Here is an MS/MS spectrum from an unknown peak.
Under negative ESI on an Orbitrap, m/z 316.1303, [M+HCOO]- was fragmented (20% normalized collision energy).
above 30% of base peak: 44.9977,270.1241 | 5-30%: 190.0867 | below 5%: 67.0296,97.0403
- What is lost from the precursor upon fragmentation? CH2O2 (formic acid from the adduct) to 270.1241
- What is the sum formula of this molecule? C15H17N3O2
- Connectivity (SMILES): CC1(C)COc2ccc(C(=O)NCc3ccn[nH]3)cc21
